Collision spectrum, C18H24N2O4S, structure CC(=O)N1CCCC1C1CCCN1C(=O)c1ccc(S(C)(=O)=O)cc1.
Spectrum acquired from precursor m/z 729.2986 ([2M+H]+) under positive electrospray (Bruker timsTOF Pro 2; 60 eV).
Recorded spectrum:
79.056 5
95.086 2
107.086 22
124.114 4
154.123 3
165.140 100
166.122 4
183.012 7
294.116 6
306.116 9
